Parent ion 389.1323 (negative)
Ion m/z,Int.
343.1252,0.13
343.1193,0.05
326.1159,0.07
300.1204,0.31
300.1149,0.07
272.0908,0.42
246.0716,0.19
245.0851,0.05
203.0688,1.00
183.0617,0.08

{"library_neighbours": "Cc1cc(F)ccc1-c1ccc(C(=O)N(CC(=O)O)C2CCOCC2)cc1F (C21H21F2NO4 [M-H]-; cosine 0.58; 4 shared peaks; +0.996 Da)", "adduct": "[M+HCOO]-", "candidate_formulas": "C20H22FO2P (-0.1 ppm), C19H18F2N2O2 (+1.3 ppm), C16H19F3N2O3 (-2.0 ppm), C17H23F2O3P (-3.5 ppm); 72 CHNOPSFCl formulas within 10 ppm", "formula": "C19H18F2N2O2", "fragments": "343.1252 C19H17F2N2O2-; 300.1204 C18H16F2NO-; 272.0908 C16H12F2NO-; 203.0688 C13H9F2-; 183.0617 C13H8F-", "name": "1-{2,4'-difluoro-2'-methyl-[1,1'-biphenyl]-4-carbonyl}pyrrolidine-3-carboxamide", "smiles": "Cc1cc(F)ccc1-c1ccc(C(=O)N2CCC(C(N)=O)C2)cc1F", "instrument": "Bruker timsTOF Pro 2", "collision_energy": "40 eV", "ccs": "193.4"}
